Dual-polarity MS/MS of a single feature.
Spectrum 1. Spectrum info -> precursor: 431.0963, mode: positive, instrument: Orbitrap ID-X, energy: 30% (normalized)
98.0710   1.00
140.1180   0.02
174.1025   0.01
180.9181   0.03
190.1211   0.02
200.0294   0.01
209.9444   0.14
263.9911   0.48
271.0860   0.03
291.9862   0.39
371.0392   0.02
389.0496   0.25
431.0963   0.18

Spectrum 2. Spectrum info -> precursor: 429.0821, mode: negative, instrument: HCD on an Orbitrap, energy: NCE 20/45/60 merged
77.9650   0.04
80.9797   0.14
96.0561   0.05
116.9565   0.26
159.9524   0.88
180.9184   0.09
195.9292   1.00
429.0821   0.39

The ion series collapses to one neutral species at 430.0890 from 431.0963 as [M+H]+; 430.0894 from 429.0821 as [M-H]-.
What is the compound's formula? C17H23ClN4O3S2
Propose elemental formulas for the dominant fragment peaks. from the [M-H]- precursor, 195.9292 C4H3ClNO2S2-, 180.9184 C4H2ClO2S2-, 116.9565 C4H2ClS-, 96.0561 C4H6N3-, 77.9650 NO2S-
Proposed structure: Cc1cc(NC(=O)C2CCN(S(=O)(=O)c3ccc(Cl)s3)CC2)n(C(C)C)n1
